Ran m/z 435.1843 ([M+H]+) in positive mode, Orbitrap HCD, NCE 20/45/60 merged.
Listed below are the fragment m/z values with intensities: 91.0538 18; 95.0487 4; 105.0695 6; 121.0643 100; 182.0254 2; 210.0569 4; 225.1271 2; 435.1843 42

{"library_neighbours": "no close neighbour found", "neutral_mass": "434.1776", "formula": "C24H26N4O2S", "fragments": "210.0569 C8H10N4OS+, 121.0643 C8H9O+, 105.0695 C8H9+, 95.0487 C6H7O+, 91.0538 C7H7+", "rdbe": "14", "smiles": "Cc1nn(CC)c2c(=O)n(CCc3ccccc3)c(SCc3cccc(OC)c3)nc12"}
